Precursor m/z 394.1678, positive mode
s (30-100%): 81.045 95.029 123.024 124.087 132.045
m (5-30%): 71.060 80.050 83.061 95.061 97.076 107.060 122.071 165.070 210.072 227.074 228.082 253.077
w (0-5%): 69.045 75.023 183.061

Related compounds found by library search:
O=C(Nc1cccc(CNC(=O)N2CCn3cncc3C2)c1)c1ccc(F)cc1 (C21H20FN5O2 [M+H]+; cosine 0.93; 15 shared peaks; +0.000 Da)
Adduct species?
[M+H]+
What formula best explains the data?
C21H20FN5O2
Double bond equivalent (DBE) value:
14
Give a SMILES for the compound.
O=C(Nc1cccc(CNC(=O)N2CCn3cncc3C2)c1)c1cccc(F)c1
MS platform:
Bruker timsTOF Pro 2
Which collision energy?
60 eV
CCS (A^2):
188.9
